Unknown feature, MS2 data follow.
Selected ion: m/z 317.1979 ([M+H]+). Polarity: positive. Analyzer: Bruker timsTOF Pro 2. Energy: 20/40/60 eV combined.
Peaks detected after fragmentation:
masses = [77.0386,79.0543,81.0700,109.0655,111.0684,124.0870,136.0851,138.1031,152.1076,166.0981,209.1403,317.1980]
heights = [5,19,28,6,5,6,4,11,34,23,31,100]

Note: [M+H]+ assumed; M = 317.1979 - 1.0073 = 316.1906 Da.
Accurate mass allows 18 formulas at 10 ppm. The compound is C17H24N4O2 (+2.2 ppm, 8 rings plus double bonds).
So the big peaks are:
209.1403 C10H17N4O+, loss of C7H8O
166.0981 C8H12N3O+, loss of C9H13NO
152.1076 C9H14NO+, loss of C8H11N3O
81.0700 C6H9+, loss of C11H16N4O2
79.0543 C6H7+, loss of C11H18N4O2
Best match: CN(C)c1nccc(C2CN(C(=O)C3CC3C3CC3)CCO2)n1 [C17H24N4O2]
